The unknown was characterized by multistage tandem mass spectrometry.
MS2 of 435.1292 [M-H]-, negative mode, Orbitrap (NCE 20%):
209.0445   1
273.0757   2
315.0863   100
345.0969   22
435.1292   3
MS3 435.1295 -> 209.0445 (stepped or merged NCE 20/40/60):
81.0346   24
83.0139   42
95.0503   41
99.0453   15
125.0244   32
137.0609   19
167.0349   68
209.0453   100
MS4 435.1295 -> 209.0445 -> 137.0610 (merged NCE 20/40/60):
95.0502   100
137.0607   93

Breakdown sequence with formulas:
C21H23O10- -(C11H14O5)-> C10H9O5- -(C2O3)-> C8H9O2-
1. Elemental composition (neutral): C21H24O10
2. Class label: Linear 1,3-diarylpropanoids
3. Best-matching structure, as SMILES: O=C(CCc1ccc(O)cc1)c1c(O)cc(O)c(C2OC(CO)C(O)C(O)C2O)c1O
4. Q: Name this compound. Nothofagin
5. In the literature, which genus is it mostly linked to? Aspalathus
